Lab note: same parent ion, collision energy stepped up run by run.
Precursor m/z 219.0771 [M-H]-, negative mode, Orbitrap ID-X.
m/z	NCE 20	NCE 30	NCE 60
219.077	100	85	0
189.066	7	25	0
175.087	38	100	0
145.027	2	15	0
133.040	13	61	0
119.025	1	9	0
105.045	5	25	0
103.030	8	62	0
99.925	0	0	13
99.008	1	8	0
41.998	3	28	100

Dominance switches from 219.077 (C11H11N2O3-) to 41.998 (CNO-) across the collision energy range.
{"fragments": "189.066 C10H9N2O2-; 175.087 C10H11N2O-; 133.040 C7H5N2O-; 105.045 C6H5N2-; 103.030 C6H3N2-; 41.998 CNO-", "formula": "C11H12N2O3", "smiles": "O=C(O)C1CC(=O)N(Cc2cccnc2)C1"}
